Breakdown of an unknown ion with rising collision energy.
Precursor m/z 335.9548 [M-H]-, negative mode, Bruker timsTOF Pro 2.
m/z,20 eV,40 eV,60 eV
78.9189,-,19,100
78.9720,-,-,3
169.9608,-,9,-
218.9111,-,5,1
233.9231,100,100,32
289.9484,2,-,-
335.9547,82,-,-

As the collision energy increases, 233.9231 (C6H5BrNO2S-) gives way to 78.9189 (Br-) as the dominant ion.
formula	C10H12BrNO5S
smiles	CC(O)(CNS(=O)(=O)c1ccc(Br)cc1)C(=O)O
